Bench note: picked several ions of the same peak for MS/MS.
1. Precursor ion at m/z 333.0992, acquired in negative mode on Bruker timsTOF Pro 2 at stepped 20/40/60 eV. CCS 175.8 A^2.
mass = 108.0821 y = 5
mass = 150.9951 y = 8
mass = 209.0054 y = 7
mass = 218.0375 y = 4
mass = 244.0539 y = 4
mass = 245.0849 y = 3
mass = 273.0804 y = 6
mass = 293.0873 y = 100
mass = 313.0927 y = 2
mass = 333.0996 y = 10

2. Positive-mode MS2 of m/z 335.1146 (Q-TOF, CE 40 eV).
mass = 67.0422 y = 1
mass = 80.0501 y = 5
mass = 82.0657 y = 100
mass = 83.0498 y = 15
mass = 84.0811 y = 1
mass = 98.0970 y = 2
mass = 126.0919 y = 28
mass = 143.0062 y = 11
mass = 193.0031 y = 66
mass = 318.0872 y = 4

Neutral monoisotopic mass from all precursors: 334.1065 from 333.0992 as [M-H]-; 334.1073 from 335.1146 as [M+H]+.
- From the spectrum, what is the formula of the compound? C15H18ClF3N2O
- What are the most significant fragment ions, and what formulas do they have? from the [M-H]- precursor, 293.0873 C15H15ClFN2O-; 273.0804 C15H14ClN2O-; 209.0054 C10H5ClFNO-; 150.9951 C8H4ClO-; 108.0821 C7H10N-
- Structure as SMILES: O=C(CC1CCNCC1)NC(c1ccc(Cl)cc1)C(F)(F)F
